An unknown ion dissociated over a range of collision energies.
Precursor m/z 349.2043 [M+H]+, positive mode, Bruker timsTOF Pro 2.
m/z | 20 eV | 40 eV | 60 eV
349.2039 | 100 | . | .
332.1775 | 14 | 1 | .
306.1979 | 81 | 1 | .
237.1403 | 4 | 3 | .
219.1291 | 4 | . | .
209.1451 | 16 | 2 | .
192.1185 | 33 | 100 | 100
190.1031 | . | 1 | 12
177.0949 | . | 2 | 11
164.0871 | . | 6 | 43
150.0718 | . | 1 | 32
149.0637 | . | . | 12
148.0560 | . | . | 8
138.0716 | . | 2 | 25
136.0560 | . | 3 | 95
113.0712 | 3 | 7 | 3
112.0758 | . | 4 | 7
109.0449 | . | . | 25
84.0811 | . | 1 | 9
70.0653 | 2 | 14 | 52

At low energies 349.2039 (C18H26FN4O2+) dominates the spectrum; 192.1185 (C12H15FN+) does so at high energies.
For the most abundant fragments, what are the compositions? 332.1775 C18H23FN3O2+; 306.1979 C17H25FN3O+; 209.1451 C12H18FN2+; 192.1185 C12H15FN+; 190.1031 C12H13FN+; 177.0949 C11H12FN+; 164.0871 C10H11FN+; 150.0718 C9H9FN+. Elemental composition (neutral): C18H25FN4O2. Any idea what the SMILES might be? Cc1ccc(F)c(N2CCCC(NC(=O)C3CCCN3C(N)=O)C2)c1.
